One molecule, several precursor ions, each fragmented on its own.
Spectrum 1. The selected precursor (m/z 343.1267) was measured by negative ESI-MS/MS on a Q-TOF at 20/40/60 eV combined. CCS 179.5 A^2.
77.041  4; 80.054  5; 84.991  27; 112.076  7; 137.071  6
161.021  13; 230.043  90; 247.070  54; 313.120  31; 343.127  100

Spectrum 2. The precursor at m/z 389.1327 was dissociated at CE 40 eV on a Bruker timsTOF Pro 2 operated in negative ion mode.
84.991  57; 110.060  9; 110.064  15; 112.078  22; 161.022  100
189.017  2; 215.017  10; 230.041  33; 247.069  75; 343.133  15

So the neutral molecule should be 344.1340 from 343.1267 as [M-H]-, 344.1345 from 389.1327 as [M+HCOO]-.
Proposed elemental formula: C16H19F3N2O3
Peak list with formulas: from the [M+HCOO]- precursor, 247.069 C10H10F3N2O2-; 161.022 C7H4F3O-; 112.078 C6H10NO-; 110.060 C6H8NO-; 84.991 CF3O-
Proposed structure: CC(NC(=O)NC1C=CC(CO)C1)c1ccc(OC(F)(F)F)cc1
